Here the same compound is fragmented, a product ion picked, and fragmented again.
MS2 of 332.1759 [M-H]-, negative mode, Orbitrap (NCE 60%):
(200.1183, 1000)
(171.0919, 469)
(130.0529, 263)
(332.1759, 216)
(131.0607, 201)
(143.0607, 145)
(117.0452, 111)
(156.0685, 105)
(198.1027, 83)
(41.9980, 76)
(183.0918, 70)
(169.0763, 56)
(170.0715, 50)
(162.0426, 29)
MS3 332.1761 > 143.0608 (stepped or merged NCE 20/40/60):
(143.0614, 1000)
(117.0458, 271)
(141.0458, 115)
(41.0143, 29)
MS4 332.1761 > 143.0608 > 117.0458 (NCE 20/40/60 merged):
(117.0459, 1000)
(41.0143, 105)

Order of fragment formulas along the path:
C21H22N3O- -(C12H15NO)-> C9H7N2- -(C2H2)-> C7H5N2-
Which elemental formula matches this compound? C21H23N3O. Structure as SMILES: Cc1ccc(C(=O)N2CCCC(c3nc4ccccc4[nH]3)C2)cc1C.
